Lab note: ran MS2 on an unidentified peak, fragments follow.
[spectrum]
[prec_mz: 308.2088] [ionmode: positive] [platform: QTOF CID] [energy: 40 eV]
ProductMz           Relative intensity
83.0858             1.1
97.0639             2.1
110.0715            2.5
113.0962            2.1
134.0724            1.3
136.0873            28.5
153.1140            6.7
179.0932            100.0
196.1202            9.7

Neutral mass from [M+H]+: 308.2088 - 1.0073 = 307.2015 Da.
We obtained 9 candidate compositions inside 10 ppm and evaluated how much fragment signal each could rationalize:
C15H25N5O2 +2.3 ppm, 100%
C13H30N3O3P -3.1 ppm, 80%
C10H26ClN9 +5.1 ppm, 76%
We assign C15H25N5O2, which fits the MS/MS peaks best (+2.3 ppm; RDBE = 6).
Identify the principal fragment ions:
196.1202 C8H14N5O+, loss of C7H12O
179.0932 C8H11N4O+, loss of C7H15NO
153.1140 C7H13N4+, loss of C8H13NO2
136.0873 C7H10N3+, loss of C8H16N2O2
Candidate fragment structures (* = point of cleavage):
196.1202 *NC(=O)NC1CCc2nc(C)nn2C1
179.0932 *C(=O)NC1CCc2nc(C)nn2C1
153.1140 *NC1CCc2nc(C)nn2C1
136.0873 *C1CCc2nc(C)nn2C1
Our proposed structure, CCCC1(NC(=O)NC2CCc3nc(C)nn3C2)CCOC1, matches the formula C15H25N5O2.
